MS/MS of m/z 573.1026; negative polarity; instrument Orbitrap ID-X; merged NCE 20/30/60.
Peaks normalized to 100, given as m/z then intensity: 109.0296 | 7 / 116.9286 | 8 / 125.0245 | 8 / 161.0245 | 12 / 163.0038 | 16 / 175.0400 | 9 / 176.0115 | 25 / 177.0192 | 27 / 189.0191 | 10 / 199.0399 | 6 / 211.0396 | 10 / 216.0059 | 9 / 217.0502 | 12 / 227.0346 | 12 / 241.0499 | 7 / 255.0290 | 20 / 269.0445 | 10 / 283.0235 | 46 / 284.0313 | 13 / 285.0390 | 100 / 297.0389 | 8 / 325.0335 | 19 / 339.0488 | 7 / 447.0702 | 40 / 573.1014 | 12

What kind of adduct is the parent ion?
[M-H]-
Peak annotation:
447.0702 C24H15O9-, 285.0390 C15H9O6-, 283.0235 C15H7O6-
Candidate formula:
C30H22O12
Chemical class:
2-arylbenzofuran flavonoids
Enter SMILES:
c1(C2Oc3c(c(O)cc4c3C3(C(=O)O4)c4c(O)cc(O)cc4OC3c3ccc(O)c(O)c3)CC2O)ccc(O)c(O)c1
